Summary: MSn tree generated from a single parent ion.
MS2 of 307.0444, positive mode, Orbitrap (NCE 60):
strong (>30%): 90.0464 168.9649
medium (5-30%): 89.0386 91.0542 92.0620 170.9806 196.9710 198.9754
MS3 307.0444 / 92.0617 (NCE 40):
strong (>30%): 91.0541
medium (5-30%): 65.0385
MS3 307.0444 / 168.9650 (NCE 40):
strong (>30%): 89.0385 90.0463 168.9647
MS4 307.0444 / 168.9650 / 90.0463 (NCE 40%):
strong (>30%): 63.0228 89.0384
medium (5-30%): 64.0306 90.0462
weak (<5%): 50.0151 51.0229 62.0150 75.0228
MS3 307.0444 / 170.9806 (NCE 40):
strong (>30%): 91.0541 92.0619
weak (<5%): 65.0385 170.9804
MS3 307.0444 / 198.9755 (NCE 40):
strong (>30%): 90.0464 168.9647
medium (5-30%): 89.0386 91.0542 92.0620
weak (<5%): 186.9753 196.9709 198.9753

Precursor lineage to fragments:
C14H16BrN2O+, minus C7H8BrN2O gives C7H8+
C14H16BrN2O+, minus C7H10N2O gives C7H6Br+, minus Br gives C7H6+
C14H16BrN2O+, minus C7H8N2O gives C7H8Br+
C14H16BrN2O+, minus C6H8N2 gives C8H8BrO+
{"adduct": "[M+H]+", "formula": "C14H15BrN2O", "smiles": "COc1ccc(Br)cc1CNCc1ccccn1"}
